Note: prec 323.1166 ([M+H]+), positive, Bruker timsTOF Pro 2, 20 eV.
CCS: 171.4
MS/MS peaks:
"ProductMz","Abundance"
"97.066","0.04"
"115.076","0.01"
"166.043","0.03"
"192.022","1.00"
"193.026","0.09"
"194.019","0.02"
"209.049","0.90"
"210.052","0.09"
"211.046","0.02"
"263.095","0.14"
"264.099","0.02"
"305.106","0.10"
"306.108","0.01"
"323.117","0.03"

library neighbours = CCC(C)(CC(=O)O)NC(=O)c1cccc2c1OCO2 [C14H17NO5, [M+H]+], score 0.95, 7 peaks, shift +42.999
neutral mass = 322.1084
formula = C16H19ClN2O3
fragments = 305.106 C16H18ClN2O2+; 263.095 C14H16ClN2O+; 209.049 C10H10ClN2O+; 192.022 C10H7ClNO+; 166.043 C9H9ClN+; 97.066 C6H9O+
neutral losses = H2O (water) to 305.106; C2H4O2 (acetic acid) to 263.095
smiles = CCC(C)(CC(=O)O)NC(=O)c1c(Cl)c2ccccc2n1C
